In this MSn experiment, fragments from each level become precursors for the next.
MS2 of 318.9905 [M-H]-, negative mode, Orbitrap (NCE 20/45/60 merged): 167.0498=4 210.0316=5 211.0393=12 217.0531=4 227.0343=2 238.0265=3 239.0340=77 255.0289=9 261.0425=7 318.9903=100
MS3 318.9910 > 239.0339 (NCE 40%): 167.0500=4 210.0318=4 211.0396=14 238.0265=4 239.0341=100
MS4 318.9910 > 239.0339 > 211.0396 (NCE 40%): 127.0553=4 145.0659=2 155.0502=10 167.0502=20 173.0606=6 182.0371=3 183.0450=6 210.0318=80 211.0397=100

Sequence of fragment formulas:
C14H7O7S- -(O3S)-> C14H7O4- -(CO)-> C13H7O3-
Write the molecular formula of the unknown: C14H8O7S. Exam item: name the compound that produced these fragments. 3-Alizarinsulfonic acid. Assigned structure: c1(O)c(S(=O)(=O)O)cc2c(c1O)C(=O)c1ccccc1C2=O.
